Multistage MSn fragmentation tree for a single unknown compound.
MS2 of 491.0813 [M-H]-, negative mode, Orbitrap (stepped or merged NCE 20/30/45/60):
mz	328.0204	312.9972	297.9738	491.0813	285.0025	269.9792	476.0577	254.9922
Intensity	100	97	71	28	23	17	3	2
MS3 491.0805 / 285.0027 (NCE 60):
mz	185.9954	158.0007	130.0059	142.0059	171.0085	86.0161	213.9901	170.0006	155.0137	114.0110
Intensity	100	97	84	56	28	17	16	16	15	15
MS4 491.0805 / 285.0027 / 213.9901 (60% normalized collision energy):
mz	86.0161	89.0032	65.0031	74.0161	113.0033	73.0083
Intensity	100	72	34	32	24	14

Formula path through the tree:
C22H19O13-, minus C8H14O6 gives C14H5O7-
FORMULA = C22H20O13
CLASS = Hydrolyzable tannins
NP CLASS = Shikimates and Phenylpropanoids > Coumarins > Simple coumarins
SMILES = COc1c(O)cc2c(=O)oc3c(OC)c(OC4OC(CO)C(O)C(O)C4O)cc4c(=O)oc1c2c34
NAME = 3,3'-Di-O-Methylellagic Acid 4'-Glucoside
